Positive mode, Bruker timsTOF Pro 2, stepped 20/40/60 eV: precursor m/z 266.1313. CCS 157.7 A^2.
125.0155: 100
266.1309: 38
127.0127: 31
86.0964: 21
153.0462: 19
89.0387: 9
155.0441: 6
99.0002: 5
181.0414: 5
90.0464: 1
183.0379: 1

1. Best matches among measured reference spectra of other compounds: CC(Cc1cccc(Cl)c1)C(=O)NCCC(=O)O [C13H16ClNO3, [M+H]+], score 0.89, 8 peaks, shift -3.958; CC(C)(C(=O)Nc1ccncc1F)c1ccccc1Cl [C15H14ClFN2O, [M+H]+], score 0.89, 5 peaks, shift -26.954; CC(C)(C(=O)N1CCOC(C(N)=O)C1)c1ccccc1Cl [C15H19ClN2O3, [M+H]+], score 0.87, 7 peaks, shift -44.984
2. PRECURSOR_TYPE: [M+H-H2O]+
3. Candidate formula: C15H22ClNO2
4. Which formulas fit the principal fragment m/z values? 181.0414 C10H10ClO+; 153.0462 C9H10Cl+; 125.0155 C7H6Cl+; 89.0387 C7H5+; 86.0964 C5H12N+
5. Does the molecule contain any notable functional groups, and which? amide, alcohol, benzene ring, aryl chloride
6. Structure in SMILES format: N(CC(C)(C)CO)C(=O)C(C)Cc1cccc(Cl)c1
7. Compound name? 3-(3-chlorophenyl)-N-(3-hydroxy-2,2-dimethylpropyl)-2-methylpropanamide
